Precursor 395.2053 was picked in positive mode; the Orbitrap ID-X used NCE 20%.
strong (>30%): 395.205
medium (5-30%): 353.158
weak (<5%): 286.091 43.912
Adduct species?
[M+H]+
What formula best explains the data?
C20H25F3N4O
Give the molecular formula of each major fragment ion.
353.158 C17H20F3N4O+
What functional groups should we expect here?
amide; benzene ring; pyrrolidine; imidazole; trifluoromethyl
Structure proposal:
CC(C)n1c(N2CC3CN(C(=O)CCC(F)(F)F)CC3C2)nc2ccccc21
